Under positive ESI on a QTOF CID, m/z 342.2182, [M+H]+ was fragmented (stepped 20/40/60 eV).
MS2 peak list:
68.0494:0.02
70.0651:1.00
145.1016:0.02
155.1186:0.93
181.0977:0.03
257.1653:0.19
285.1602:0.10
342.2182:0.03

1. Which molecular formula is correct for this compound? C20H27N3O2
2. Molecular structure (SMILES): O=C(NC1CC1)C1CCCN1C(=O)NCCC1Cc2ccccc2C1
